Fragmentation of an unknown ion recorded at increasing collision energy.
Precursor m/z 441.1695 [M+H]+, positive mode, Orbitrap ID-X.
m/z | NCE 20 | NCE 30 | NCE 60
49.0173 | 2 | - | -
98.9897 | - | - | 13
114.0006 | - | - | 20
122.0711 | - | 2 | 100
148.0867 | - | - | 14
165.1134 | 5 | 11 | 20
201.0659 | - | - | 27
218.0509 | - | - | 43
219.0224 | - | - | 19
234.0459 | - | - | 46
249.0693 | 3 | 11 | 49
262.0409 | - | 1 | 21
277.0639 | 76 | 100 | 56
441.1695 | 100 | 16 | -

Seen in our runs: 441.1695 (C21H25N6O3S+) tops the low-energy scan, 122.0711 (C6H8N3+) tops the high-energy scan.
Annotate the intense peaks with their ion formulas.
277.0639 C13H13N2O3S+, 249.0693 C12H13N2O2S+, 219.0224 C10H7N2O2S+, 218.0509 C11H10N2OS+, 165.1134 C8H13N4+, 148.0867 C8H10N3+, 122.0711 C6H8N3+
Top-ranked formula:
C21H24N6O3S
Structural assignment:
C1CN(c2ncccn2)CCN1C(=O)Cc1csc(Nc2cc(OC)ccc2OC)n1
